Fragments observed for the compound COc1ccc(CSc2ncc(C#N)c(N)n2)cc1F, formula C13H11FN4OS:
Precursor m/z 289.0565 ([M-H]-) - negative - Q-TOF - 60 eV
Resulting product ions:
Ion m/z|Intensity|ion
64.007|78|
90.010|999|C4N3-
92.026|242|C4H2N3-
111.026|44|C6H4FO-
117.020|21|C5HN4-
154.998|141|C7H4FOS-
193.051|26|
